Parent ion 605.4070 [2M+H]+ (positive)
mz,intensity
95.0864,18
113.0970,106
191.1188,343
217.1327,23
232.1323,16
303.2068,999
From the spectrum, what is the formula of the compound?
C18H26N2O2
Tentative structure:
CC(Nc1cccc(C(=O)N2CCCC2)c1)C1CCOCC1
Which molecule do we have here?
N-[1-(oxan-4-yl)ethyl]-3-(pyrrolidine-1-carbonyl)aniline
MS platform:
Bruker timsTOF Pro 2
Which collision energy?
40 eV
Collision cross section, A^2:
248.3
